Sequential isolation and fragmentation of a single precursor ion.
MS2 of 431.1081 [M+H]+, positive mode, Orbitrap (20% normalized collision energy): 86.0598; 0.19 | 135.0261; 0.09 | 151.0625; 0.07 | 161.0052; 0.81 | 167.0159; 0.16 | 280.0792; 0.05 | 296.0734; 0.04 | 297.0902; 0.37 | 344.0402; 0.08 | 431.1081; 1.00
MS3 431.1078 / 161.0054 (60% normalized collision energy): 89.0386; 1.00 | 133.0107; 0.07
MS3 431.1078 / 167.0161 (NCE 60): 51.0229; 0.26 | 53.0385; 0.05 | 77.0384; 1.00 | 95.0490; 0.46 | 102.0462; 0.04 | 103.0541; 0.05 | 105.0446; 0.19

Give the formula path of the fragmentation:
C21H23N2O4S2+, minus C12H18N2O3S gives C9H5OS+
C21H23N2O4S2+, minus C13H16N2O2S gives C8H7O2S+
Formula: C21H22N2O4S2
Smiles: O=C(NCCc1ccc(S(=O)(=O)N2CCOCC2)cc1)c1cc2ccccc2s1
Name: N-{2-[4-(morpholin-4-ylsulfonyl)phenyl]ethyl}-1-benzothiophene-2-carboxamide
